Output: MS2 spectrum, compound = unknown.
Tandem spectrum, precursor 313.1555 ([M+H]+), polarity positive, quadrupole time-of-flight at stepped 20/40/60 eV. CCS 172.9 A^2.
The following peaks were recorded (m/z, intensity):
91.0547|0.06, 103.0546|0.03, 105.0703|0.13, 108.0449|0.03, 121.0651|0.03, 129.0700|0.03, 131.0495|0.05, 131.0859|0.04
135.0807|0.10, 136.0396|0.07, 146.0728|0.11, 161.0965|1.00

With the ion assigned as [M+H]+, the free molecule has mass 313.1555 - 1.0073 = 312.1482.
Of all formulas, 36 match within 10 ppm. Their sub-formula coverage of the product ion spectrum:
C15H21FN2O4 -1.0 ppm, 100%
C18H20N2O3 +2.7 ppm, 100%
C12H21N6O2P +6.0 ppm, 100%
C11H17FN8O2 +7.6 ppm, 100%
Tied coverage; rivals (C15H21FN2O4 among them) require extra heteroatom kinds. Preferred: C18H20N2O3, +2.7 ppm, RDBE 10.
Diagnostic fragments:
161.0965 C11H13O+, loss of C7H8N2O2
146.0728 C10H10O+, loss of C8H11N2O2
136.0396 C7H6NO2+, loss of C11H15NO
135.0807 C9H11O+, loss of C9H10N2O2
131.0859 C10H11+, loss of C8H10N2O3
131.0495 C9H7O+, loss of C9H14N2O2
108.0449 C6H6NO+, loss of C12H15NO2
105.0703 C8H9+, loss of C10H12N2O3
91.0547 C7H7+, loss of C11H14N2O3; benzyl/tropylium
Verdict: 2-(5-cyclopropyl-1,3-oxazole-4-carbonyl)-7-methoxy-2,3,4,5-tetrahydro-1H-2-benzazepine, formula C18H20N2O3, SMILES COc1ccc2c(c1)CCCN(C(=O)c1ncoc1C1CC1)C2.
